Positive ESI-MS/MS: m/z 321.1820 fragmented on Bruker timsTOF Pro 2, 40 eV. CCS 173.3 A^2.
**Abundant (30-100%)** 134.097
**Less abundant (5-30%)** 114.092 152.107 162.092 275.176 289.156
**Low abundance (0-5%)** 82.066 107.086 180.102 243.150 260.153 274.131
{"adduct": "[M+H]+", "formula": "C17H24N2O4", "smiles": "COCC1(C(=O)O)CCCN1C(=O)c1ccc(C(C)(C)C)cn1"}
